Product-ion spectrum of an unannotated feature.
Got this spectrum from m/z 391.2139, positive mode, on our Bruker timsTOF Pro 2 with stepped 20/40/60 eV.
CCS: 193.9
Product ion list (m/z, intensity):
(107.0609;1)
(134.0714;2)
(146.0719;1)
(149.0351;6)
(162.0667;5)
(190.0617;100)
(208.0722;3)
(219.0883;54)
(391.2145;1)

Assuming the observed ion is [M+H]+, M is 391.2139 - 1.0073 = 390.2066 Da.
Formula: C23H26N4O2, +2.7 ppm, RDBE 13 (one of 74 candidates at 10 ppm).
Fragment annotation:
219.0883 C10H11N4O2+, loss of C13H16
190.0617 C9H8N3O2+, loss of C14H19N
162.0667 C8H8N3O+, loss of C15H19NO
Give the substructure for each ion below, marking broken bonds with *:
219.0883 *CN(*)C(=O)c1cn(C)c2c(cnn2C)c1=O
190.0617 *C(=O)c1cn(C)c2c(cnn2C)c1=O
162.0667 *c1cn(C)c2c(cnn2C)c1=O
All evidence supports C23H26N4O2 with the connectivity c12c(cnn1C)c(=O)c(C(=O)N1CC3(CCCCC3)C1c1ccccc1)cn2C.
